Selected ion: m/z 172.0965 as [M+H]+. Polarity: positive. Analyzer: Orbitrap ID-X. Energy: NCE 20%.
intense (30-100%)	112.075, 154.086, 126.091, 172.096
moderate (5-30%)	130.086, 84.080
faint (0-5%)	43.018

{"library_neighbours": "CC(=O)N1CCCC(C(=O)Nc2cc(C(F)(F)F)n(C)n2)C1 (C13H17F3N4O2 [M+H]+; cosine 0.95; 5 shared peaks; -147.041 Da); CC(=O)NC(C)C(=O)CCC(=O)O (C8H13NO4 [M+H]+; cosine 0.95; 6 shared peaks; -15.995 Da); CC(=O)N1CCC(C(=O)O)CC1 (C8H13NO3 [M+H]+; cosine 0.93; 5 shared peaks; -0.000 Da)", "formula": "C8H13NO3", "fragments": "154.086 C8H12NO2+, 130.086 C6H12NO2+, 126.091 C7H12NO+, 112.075 C6H10NO+, 84.080 C5H10N+", "groups": "carboxylic acid; amide; piperidine", "smiles": "CC(=O)N1CCCC(C(=O)O)C1"}
